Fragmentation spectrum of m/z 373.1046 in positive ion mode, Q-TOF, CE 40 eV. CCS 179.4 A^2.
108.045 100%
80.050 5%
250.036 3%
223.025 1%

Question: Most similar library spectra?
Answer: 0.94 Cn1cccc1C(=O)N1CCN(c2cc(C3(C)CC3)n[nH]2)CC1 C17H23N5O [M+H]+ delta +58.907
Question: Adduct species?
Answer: [M+H]+
Question: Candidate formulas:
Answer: C16H16ClF3N4O (+2.3 ppm), C17H9FN10 (-6.0 ppm), C14H24Cl2FN2O2P (+9.9 ppm); 149 CHNOPSFCl formulas within 10 ppm
Question: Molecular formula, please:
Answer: C16H16ClF3N4O
Question: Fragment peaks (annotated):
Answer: 108.045 C6H6NO+
Question: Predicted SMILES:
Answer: FC(F)(F)c1cnc(N2CCN(C(=O)c3cccn3C)CC2)c(Cl)c1
